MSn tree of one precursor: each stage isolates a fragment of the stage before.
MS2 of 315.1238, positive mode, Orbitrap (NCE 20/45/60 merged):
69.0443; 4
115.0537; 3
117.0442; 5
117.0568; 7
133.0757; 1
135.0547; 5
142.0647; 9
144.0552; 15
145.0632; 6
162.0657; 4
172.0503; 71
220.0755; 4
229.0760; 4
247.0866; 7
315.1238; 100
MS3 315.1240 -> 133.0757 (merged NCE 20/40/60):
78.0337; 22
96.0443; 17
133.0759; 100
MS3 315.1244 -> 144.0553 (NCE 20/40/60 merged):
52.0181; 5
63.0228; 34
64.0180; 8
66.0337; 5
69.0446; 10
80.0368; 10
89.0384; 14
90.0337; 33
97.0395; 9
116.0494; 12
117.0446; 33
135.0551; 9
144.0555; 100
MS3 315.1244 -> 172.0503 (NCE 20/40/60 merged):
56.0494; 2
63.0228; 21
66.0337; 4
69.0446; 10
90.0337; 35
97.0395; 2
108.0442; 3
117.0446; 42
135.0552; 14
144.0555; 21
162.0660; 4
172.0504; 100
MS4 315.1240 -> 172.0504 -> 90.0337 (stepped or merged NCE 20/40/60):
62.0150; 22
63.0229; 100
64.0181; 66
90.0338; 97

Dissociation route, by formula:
C19H15N4O+ -(C11H9NO)-> C8H6N3+
C19H15N4O+ -(C10H9N)-> C9H6N3O+ -(C3H2N2O)-> C6H4N+
ADDUCT: [M+H]+
FORMULA: C19H14N4O
SMILES: O=C(Nc1ccc2ccccc2c1)c1ccc(-n2cccn2)nc1
